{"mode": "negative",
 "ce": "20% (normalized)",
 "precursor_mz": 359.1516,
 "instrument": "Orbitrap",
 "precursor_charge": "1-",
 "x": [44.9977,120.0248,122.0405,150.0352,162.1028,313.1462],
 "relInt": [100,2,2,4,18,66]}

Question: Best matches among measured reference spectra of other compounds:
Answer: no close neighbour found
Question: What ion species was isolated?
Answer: [M+HCOO]-
Question: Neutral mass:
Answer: 314.1543
Question: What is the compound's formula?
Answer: C17H19FN4O
Question: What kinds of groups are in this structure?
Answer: urea; benzene ring; pyrazole; aryl fluoride
Question: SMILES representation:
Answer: O=C(NCc1ccc(F)cc1)N1CCn2nc(C3CC3)cc2C1
